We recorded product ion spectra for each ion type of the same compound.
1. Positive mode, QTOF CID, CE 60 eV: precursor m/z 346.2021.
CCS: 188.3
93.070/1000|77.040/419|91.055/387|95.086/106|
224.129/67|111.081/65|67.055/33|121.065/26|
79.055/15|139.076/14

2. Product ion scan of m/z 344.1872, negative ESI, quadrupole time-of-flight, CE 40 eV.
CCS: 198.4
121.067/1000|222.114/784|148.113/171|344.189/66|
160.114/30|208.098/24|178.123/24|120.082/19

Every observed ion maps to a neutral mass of 345.1948 from 346.2021 as [M+H]+; 345.1945 from 344.1872 as [M-H]-.
Which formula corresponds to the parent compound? C20H27NO4. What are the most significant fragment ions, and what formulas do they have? from the [M+H]+ precursor, 224.129 C12H18NO3+, 95.086 C7H11+, 93.070 C7H9+, 91.055 C7H7+, 77.040 C6H5+. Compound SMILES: Cc1cccc(C)c1OCC(C)NC(=O)C12CCC(C(=O)O)(CC1)C2.
